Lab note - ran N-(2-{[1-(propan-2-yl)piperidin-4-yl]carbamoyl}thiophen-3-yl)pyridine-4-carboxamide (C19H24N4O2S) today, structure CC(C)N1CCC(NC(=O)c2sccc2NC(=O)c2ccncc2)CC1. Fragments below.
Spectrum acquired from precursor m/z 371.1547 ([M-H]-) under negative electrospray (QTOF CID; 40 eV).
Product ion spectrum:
78.035 7
123.986 27
175.033 100
176.020 36
185.017 3
201.013 34
203.028 53
371.154 5
